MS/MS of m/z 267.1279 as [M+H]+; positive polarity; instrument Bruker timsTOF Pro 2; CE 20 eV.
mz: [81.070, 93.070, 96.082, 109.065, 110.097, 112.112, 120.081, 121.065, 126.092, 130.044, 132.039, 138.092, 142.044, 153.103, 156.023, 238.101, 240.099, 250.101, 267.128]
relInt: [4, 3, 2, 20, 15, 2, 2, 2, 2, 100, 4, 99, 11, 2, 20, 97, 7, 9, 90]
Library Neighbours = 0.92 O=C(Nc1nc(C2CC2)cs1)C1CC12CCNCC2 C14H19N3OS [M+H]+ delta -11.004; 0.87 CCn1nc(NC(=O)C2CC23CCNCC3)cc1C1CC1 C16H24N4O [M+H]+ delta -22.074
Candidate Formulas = C12H18N4OS (+1.8 ppm), C17H15FN2 (-4.9 ppm), C11H23ClN2OS (-5.0 ppm); 17 CHNOPSFCl formulas within 10 ppm
Formula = C12H18N4OS
Fragments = 238.101 C11H16N3OS+, 138.092 C8H12NO+, 130.044 C4H8N3S+
Name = N-(5-ethyl-1,3,4-thiadiazol-2-yl)-6-azaspiro[2.5]octane-1-carboxamide
Smiles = CCc1nnc(NC(=O)C2CC23CCNCC3)s1
